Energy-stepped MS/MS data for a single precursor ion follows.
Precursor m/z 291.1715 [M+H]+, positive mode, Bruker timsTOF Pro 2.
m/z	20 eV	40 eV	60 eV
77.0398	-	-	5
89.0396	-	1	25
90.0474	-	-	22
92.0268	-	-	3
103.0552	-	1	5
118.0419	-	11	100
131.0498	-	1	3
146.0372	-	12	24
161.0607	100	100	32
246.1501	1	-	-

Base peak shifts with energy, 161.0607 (C10H9O2+) first, then 118.0419 (C8H6O+) at the top of the ramp.
Fragments	161.0607 C10H9O2+; 146.0372 C9H6O2+; 118.0419 C8H6O+; 90.0474 C7H6+; 89.0396 C7H5+
Formula	C16H22N2O3
Smiles	COc1cccc2cc(CNC(C(N)=O)C(C)(C)C)oc12
